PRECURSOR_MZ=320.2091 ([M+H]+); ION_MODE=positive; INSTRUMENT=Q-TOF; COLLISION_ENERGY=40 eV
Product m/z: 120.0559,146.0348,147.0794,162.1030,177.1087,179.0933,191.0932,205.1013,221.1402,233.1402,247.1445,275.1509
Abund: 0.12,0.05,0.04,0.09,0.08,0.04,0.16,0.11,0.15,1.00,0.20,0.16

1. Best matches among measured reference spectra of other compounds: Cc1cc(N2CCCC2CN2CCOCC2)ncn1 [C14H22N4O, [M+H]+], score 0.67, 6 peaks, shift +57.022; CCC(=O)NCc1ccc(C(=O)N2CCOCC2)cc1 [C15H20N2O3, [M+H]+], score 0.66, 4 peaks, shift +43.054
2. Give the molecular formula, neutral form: C16H25N5O2
3. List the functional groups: amide; lactam; piperazine
4. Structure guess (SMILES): c1cc(C(=O)NCC)nnc1N1CC(=O)N(C(C)C)C(C)(C)C1
5. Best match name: 6-[3,3-dimethyl-5-oxo-4-(propan-2-yl)piperazin-1-yl]-N-ethylpyridazine-3-carboxamide
